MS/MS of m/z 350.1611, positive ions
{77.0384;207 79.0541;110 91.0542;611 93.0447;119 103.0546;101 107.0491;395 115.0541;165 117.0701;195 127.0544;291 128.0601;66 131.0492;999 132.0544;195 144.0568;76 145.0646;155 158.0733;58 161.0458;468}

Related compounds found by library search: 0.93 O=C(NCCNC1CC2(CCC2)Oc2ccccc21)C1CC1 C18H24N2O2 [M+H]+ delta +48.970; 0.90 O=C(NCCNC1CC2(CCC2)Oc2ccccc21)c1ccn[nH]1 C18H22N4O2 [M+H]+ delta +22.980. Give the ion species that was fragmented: [M+H]+. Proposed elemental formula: C19H19N5O2. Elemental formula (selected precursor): C19H20N5O2+. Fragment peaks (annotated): 161.0458 C7H5N4O+; 131.0492 C9H7O+; 91.0542 C7H7+. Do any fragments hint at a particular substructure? 91.0542 = benzyl/tropylium, 77.0384 = phenyl. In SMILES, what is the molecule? Cc1ccnc2nc(C(=O)NC3CC4(CCC4)Oc4ccccc43)nn12. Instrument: Bruker timsTOF Pro 2. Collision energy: 60 eV. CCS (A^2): 190.0.
